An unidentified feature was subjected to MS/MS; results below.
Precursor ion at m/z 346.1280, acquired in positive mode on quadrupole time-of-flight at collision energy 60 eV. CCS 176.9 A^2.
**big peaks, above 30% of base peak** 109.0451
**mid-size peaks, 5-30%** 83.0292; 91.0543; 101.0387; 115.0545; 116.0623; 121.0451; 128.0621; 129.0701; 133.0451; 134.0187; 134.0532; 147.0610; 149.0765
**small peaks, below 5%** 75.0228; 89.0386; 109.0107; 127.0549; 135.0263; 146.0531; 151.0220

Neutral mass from [M+H]+: 346.1280 - 1.0073 = 345.1207 Da.
Formula: C19H20FNO2S, +2.4 ppm, RDBE 10 (one of 66 candidates at 10 ppm).
Interpreting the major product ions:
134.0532 C9H7F+, loss of C10H14NO2S
121.0451 C8H6F+, loss of C11H15NO2S
116.0623 C9H8+, loss of C10H13FNO2S
115.0545 C9H7+, loss of C10H14FNO2S
109.0451 C7H6F+, loss of C12H15NO2S; fluorobenzyl
101.0387 C8H5+, loss of C11H16FNO2S
91.0543 C7H7+, loss of C12H14FNO2S; benzyl/tropylium
Substructure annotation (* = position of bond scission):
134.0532 *C1(c2ccccc2F)CC1
116.0623 *c1ccccc1C1(*)CC1
115.0545 *c1ccccc1C1(*)CC1
Note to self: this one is O=S1(=O)CCC(NCC2(c3ccccc3F)CC2)c2ccccc21, C19H20FNO2S.
